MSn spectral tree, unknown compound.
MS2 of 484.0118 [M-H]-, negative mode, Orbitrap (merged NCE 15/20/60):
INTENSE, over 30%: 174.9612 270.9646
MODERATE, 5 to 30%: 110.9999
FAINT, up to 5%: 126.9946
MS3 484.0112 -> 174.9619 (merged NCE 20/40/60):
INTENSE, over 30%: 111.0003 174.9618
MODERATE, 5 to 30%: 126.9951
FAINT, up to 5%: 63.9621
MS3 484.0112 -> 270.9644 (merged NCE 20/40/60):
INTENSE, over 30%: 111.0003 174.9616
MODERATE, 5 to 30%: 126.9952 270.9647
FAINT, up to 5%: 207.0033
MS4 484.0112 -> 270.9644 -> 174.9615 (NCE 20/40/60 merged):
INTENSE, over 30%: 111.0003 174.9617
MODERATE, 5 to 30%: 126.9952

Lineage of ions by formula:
C20H19ClNO5S3- -(C14H15NO3S2)-> C6H4ClO2S-
C20H19ClNO5S3- -(C9H11NO3S)-> C11H8ClO2S2- -(C5H4S)-> C6H4ClO2S-
Formula: C20H20ClNO5S3
Smiles: CCOc1ccc(S(=O)(=O)NCC(c2cccs2)S(=O)(=O)c2ccc(Cl)cc2)cc1
